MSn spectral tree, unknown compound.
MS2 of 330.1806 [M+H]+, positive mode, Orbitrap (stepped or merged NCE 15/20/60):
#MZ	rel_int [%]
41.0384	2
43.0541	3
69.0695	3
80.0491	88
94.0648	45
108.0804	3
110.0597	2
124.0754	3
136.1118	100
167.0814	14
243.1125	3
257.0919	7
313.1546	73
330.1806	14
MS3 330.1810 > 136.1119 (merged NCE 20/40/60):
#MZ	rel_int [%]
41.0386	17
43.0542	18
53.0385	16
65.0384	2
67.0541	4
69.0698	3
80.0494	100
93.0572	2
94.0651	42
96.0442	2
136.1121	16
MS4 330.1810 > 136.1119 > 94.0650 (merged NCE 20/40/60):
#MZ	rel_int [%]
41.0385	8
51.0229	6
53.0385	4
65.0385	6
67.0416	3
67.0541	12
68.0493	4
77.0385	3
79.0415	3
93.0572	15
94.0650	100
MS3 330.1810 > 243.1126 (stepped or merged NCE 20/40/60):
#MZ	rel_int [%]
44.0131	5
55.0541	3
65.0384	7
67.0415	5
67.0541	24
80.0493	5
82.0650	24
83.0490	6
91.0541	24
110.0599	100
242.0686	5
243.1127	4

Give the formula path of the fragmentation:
C18H24N3O3+ -(C9H10N2O3)-> C9H14N+ -(C3H6)-> C6H8N+
C18H24N3O3+ -(C4H9NO)-> C14H15N2O2+
1. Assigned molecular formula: C18H23N3O3
2. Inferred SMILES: COc1ccc(C(N)=O)cc1NC(=O)C(CC(C)C)n1cccc1
